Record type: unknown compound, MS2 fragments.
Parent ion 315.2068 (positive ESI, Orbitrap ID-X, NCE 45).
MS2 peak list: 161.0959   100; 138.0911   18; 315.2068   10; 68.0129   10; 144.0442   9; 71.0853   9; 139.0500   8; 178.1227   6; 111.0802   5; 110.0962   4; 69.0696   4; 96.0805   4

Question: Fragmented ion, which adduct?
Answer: [M+H]+
Question: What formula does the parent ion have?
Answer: C19H27N2O2+
Question: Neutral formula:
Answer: C19H26N2O2
Question: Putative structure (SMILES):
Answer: CC1(C)CC(=O)C=C(NNC(=O)c2ccc(C(C)(C)C)cc2)C1
